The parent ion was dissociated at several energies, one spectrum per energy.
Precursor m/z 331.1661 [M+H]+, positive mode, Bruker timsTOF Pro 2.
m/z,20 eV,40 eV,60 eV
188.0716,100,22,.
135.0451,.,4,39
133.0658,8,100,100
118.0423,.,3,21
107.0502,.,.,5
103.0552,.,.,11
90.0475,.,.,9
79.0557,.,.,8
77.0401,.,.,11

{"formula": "C18H22N2O4", "smiles": "COC(=O)C1(NCc2ncc(-c3ccc(OC)cc3)o2)CCCC1"}
